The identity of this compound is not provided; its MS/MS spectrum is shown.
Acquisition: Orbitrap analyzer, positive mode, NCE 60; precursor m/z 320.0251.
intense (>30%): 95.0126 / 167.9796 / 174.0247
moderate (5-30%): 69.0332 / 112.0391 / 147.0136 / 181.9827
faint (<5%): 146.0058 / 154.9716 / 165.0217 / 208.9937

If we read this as [M+H]+, the neutral should be 320.0251 - 1.0073 = 319.0178 Da.
Of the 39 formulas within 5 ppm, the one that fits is C14H10ClN3O2S (-1.3 ppm, RDBE 11).
Assign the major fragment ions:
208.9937 C9H6ClN2S+, loss of C5H5NO2
174.0247 C9H6N2S+, loss of C5H5ClNO2
112.0391 C5H6NO2+, loss of C9H5ClN2S
95.0126 C5H3O2+, loss of C9H8ClN3S
69.0332 C4H5O+, loss of C10H6ClN3OS
Best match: O=C(NNc1nc(-c2ccc(Cl)cc2)cs1)c1ccco1 [C14H10ClN3O2S]
